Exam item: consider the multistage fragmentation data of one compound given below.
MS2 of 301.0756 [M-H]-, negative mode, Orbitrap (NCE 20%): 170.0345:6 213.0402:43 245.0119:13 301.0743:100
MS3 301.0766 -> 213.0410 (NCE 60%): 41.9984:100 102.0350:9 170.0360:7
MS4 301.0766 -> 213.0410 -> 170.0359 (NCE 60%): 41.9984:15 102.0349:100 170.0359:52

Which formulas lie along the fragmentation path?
C14H13N4O2S- -(C4H8S)-> C10H5N4O2- -(CHNO)-> C9H4N3O-
FORMULA: C14H14N4O2S
SMILES: CCCCSc1nc(=O)c2nc3ccccc3c(=O)n2[nH]1
